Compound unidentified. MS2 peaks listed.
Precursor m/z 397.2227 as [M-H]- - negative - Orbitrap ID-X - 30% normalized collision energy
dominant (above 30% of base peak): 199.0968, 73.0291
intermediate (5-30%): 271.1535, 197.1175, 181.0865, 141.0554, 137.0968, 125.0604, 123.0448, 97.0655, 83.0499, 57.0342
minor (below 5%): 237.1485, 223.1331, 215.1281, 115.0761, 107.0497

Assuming [M-H]-, what neutral mass results? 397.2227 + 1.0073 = 398.2300 Da.
Formula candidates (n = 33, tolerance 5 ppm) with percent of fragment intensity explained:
C19H36F2O4S -0.7 ppm, 89%
C21H34O7 -1.2 ppm, 100%
C15H35N4O6P +1.4 ppm, 89%
C19H33F3O5 +4.9 ppm, 89%
Preferred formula C21H34O7 -- -1.2 ppm, RDBE 5, strongest fragment support.
Identify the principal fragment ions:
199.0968 C10H15O4-, loss of C11H18O3
197.1175 C11H17O3-, loss of C10H16O4
181.0865 C10H13O3-, loss of C11H20O4
141.0554 C7H9O3-, loss of C14H24O4
137.0968 C9H13O-, loss of C12H20O6
125.0604 C7H9O2-, loss of C14H24O5
97.0655 C6H9O-, loss of C15H24O6
73.0291 C3H5O2-, loss of C18H28O5
57.0342 C3H5O-, loss of C18H28O6
Bond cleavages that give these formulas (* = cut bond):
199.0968 *OC(=O)C(C)C1CCC(CC(C)=O)O1
197.1175 *C(CC)CC1CCC(C(C)C(=O)O)O1
181.0865 *C(=O)C(C)C1CCC(CC(C)=O)O1
141.0554 *C1CCC(C(C)C(=O)O)O1
Correct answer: CCC(CC1CCC(C(C)C(=O)O)O1)OC(=O)C(C)C1CCC(CC(C)=O)O1 with formula C21H34O7
